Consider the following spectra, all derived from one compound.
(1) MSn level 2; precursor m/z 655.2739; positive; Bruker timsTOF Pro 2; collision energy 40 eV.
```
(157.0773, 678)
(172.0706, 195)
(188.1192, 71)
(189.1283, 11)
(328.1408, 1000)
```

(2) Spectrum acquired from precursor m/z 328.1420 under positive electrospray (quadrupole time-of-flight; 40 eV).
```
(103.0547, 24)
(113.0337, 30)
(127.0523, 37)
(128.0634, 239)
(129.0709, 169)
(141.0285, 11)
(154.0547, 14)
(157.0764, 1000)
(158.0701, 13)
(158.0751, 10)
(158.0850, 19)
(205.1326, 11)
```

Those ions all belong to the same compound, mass 327.1333 from 655.2739 as [2M+H]+; 327.1347 from 328.1420 as [M+H]+.
Formula	C16H17N5O3
Fragments	from the [M+H]+ precursor, 157.0764 C10H9N2+
Smiles	CN(Cc1cc(-c2ccccc2)[nH]n1)C(=O)CN1C(=O)CNC1=O
